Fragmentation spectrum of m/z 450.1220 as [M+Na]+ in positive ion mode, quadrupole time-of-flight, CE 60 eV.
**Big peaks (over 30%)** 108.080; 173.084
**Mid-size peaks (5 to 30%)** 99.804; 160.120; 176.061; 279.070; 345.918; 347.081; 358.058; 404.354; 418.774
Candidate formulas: C21H22F4NO2P (+0.8 ppm), C19H26ClN3O4S (-1.1 ppm), C16H20F2N7O3P (-1.3 ppm), C18H18FN9OS (-2.6 ppm); 204 CHNOPSFCl formulas within 10 ppm
What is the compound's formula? C19H26ClN3O4S
Annotate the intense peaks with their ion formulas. 108.080 C7H10N+
Calc. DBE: 8
Proposed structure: O=C(C1CN(S(=O)(=O)c2ccccc2Cl)CCO1)N1CCN(CC2CC2)CC1
